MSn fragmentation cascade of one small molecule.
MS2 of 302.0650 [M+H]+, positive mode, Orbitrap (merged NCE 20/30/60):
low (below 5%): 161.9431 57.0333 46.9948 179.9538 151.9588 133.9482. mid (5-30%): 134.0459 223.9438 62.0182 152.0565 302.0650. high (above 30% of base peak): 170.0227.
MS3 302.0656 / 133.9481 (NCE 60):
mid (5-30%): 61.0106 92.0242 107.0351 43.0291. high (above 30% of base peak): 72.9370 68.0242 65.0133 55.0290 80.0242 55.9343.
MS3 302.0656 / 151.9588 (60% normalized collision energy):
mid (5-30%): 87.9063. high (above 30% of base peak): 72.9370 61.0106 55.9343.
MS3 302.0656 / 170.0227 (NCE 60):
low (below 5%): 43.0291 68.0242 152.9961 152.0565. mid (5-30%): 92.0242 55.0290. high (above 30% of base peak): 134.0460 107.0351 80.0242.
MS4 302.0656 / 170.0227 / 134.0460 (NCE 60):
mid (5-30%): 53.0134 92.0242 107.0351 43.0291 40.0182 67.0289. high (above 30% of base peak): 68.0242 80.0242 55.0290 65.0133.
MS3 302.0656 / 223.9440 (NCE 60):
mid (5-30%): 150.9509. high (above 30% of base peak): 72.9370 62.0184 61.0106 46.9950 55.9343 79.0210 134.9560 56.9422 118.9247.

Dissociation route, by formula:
C10H13ClN5O4+, minus C5H8O4 gives C5H5ClN5+, minus ClH gives C5H4N5+
Suggest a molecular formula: C10H12ClN5O4
Assign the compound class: Nucleosides, nucleotides, and analogues / Purine nucleosides
Chemical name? 2-Chloroadenosine
Structure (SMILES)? C(O)C1OC(n2cnc3c(N)nc(Cl)nc32)C(O)C1O
